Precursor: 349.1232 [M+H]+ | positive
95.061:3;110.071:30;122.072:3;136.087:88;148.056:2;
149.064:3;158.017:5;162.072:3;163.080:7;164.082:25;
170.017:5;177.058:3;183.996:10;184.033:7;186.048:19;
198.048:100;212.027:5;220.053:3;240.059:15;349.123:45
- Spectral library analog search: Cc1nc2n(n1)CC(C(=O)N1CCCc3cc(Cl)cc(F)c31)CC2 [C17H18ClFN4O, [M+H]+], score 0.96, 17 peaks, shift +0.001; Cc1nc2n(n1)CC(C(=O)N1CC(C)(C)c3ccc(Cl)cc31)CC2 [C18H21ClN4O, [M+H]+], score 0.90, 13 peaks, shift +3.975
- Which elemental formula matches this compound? C17H18ClFN4O
- Give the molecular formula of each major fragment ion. 198.048 C10H10ClFN+, 186.048 C9H10ClFN+, 164.082 C8H10N3O+, 136.087 C7H10N3+, 110.071 C5H8N3+
- Structural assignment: Cc1nc2n(n1)CC(C(=O)N1CCCc3c(Cl)ccc(F)c31)CC2
- MS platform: Bruker timsTOF Pro 2
- Energy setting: 40 eV
- Collision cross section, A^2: 180.3
